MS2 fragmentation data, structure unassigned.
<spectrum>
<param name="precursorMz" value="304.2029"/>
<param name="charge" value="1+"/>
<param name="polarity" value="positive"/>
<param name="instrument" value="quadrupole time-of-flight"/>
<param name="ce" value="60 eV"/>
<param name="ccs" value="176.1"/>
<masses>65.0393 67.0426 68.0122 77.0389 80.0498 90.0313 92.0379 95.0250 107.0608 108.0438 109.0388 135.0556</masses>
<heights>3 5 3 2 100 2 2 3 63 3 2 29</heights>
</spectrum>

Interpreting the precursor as [M+H-H2O]+ gives M = 304.2029 + 17.0033, i.e. 321.2062 Da.
Considering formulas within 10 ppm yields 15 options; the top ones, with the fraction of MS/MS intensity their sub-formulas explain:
C15H32NO4P -2.2 ppm, 97%
C17H27N3O3 +2.9 ppm, 100%
C11H28N7O2P +6.2 ppm, 86%
C10H24FN9O2 +7.7 ppm, 86%
Best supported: C17H27N3O3, mass error +2.9 ppm, RDBE 6.
Interpretation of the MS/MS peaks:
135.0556 C7H7N2O+, loss of C10H19NO
108.0438 C6H6NO+, loss of C11H20N2O
107.0608 C6H7N2+, loss of C11H19NO2
80.0498 C5H6N+, loss of C12H20N2O2
67.0426 C4H5N+, loss of C13H21N2O2
The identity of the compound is c1nn(C(C)CC)c(C2CC2)c1C(=O)NCC1(O)CCOCC1, formula C17H27N3O3.
